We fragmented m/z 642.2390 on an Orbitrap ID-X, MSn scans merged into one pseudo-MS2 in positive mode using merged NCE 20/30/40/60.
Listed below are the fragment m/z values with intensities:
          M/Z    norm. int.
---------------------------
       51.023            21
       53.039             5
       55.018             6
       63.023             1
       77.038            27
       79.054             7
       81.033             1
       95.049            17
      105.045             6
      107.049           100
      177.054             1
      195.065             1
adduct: [M+NH4]+
formula: C29H36O15
smiles: COc1cc(C=CC(=O)OCc2ccc(OC3OC(CO)C(O)C(O)C3O)cc2)ccc1OC1OC(CO)C(O)C(O)C1O
name: Bletilloside A
